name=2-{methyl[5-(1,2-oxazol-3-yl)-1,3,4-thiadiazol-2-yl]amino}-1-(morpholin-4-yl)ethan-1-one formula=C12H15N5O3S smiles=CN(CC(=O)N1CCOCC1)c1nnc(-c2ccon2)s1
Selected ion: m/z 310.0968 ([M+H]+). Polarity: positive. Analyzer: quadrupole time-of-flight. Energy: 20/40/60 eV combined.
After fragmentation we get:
95.025 12 / 96.986 5 "C3HN2S+" / 122.036 17 / 151.992 29 "C5H2N3OS+" / 195.034 100 "C7H7N4OS+" / 223.029 68 "C8H7N4O2S+" / 310.098 2 "C12H16N5O3S+"
